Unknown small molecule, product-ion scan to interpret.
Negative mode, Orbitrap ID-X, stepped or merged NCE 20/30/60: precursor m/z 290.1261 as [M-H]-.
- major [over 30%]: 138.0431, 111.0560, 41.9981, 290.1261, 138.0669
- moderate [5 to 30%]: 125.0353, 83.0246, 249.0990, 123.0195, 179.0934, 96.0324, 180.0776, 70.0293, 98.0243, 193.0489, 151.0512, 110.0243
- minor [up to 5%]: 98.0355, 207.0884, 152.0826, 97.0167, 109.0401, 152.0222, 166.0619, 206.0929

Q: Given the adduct [M-H]-, what is the neutral mass? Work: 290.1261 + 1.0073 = 291.1334 Da.
Tolerance 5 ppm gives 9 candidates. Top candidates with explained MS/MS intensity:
C13H17N5O3 +0.8 ppm, 97%
C10H18FN5O4 -3.1 ppm, 91%
C8H18ClN9O +3.8 ppm, 55%
C11H22N3O4P -4.9 ppm, 87%
The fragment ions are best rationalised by C13H17N5O3 (delta +0.8 ppm, RDBE 8).
Proposed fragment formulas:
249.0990 C11H13N4O3-, loss of acetonitrile (C2H3N)
179.0934 C8H11N4O-, loss of C5H5NO2
138.0669 C6H8N3O-, loss of C7H8N2O2
125.0353 C5H5N2O2-, loss of C8H11N3O
123.0195 C5H3N2O2-, loss of C8H13N3O
111.0560 C5H7N2O-, loss of C8H9N3O2
41.9981 CNO-, loss of C12H16N4O2; cyanate
Which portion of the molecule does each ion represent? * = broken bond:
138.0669 *n1nc2n(c1=O)CCCC2
111.0560 *Nc1c(C)noc1C
Record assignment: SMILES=Cc1noc(C)c1NC(=O)Cn1nc2n(c1=O)CCCC2; formula=C13H17N5O3
